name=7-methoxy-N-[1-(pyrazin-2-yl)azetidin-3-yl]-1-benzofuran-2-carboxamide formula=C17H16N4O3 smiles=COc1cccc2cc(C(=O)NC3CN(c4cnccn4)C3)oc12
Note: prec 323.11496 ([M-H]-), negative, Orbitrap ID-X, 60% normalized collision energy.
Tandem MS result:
(41.99800 14) "CNO-";(104.02603 7) "C5H2N3-";(117.03385 3);(132.02090 100);(147.04431 19)
